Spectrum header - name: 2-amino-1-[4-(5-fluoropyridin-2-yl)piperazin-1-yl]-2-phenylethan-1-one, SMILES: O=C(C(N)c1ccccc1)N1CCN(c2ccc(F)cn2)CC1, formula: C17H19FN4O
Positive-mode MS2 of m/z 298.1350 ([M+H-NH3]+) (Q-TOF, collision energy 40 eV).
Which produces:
less abundant (5-30%): [91.055 105.070 113.052 123.036 125.052 131.051 132.081 133.066 137.051 150.059 160.076 180.093]
abundant (>30%): [96.025 139.068 165.083]
